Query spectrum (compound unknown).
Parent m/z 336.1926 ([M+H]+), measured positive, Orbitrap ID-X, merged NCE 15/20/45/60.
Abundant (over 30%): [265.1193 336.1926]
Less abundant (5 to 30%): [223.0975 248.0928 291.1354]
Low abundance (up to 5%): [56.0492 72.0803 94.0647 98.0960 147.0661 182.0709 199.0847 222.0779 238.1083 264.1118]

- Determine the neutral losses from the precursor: C2H7N (dimethylamine or ethylamine) to 291.1354
- Anyone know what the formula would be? C18H21N7
- Functional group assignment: tertiary amine, aniline nitrogen, benzene ring, piperazine, pyrimidine
- What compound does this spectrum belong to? 2-(4-ethylpiperazin-1-yl)-N-phenylpteridin-4-amine
- In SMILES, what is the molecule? CCN1CCN(c2nc(Nc3ccccc3)c3nccnc3n2)CC1
